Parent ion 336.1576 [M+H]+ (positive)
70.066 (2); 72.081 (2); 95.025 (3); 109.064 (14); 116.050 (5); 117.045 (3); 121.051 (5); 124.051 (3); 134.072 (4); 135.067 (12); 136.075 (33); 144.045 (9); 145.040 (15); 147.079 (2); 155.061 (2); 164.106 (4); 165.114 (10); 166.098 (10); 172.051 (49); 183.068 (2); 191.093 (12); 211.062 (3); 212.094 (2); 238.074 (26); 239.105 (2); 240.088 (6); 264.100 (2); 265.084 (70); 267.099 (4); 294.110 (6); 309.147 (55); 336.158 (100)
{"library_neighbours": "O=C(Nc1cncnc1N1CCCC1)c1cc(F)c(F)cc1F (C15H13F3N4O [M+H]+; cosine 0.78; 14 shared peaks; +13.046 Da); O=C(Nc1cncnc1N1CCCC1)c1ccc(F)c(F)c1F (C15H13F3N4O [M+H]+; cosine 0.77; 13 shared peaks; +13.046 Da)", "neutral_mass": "335.1495", "candidate_formulas": "C17H17N7O (+2.6 ppm), C11H24F3N3O3S (+3.8 ppm), C14H27ClN3O2P (-7.8 ppm), C16H24F3NOS (-8.2 ppm), C10H24ClF2N5O3 (-9.7 ppm); 46 CHNOPSFCl formulas within 10 ppm", "formula": "C17H17N7O", "fragments": "265.084 C13H9N6O+; 172.051 C9H6N3O+; 135.067 C6H7N4+", "neutral_losses": "C4H9N (pyrrolidine) to 265.084", "groups": "amide; benzene ring; pyrrolidine; pyrimidine", "smiles": "O=C(Nc1cncnc1N1CCCC1)c1ccc(-n2cnnc2)cc1", "instrument": "Bruker timsTOF Pro 2", "collision_energy": "40 eV", "ccs": "189.5"}
